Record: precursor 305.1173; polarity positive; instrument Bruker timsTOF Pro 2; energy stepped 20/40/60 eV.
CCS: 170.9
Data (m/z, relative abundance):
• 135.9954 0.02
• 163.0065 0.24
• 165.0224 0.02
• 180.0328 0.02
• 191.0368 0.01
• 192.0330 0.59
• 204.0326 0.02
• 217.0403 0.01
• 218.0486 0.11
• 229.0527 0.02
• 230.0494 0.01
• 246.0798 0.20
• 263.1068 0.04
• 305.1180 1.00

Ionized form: [M+H]+
Enter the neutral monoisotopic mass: 304.1091
Can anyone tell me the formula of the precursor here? C15H18ClN4O+
Note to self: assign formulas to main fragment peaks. 246.0798 C13H13ClN3+, 192.0330 C9H7ClN3+, 163.0065 C8H4ClN2+
What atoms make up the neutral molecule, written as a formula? C15H17ClN4O
Identified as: N-[1-(6-chloro-1,8-naphthyridin-2-yl)piperidin-4-yl]acetamide
SMILES: C(C)(=O)NC1CCN(c2ccc3cc(Cl)cnc3n2)CC1
